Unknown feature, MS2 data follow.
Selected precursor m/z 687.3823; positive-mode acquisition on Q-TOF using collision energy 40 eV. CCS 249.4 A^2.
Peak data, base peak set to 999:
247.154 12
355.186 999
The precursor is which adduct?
[2M+Na]+
Based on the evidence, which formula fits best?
C16H24N6O2
Name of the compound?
N-{[(2S,3S)-4-ethyl-3-(1-methyl-1H-imidazol-2-yl)morpholin-2-yl]methyl}-2-(1H-pyrazol-5-yl)acetamide
Proposed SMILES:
CCN1CCOC(CNC(=O)Cc2ccn[nH]2)C1c1nccn1C
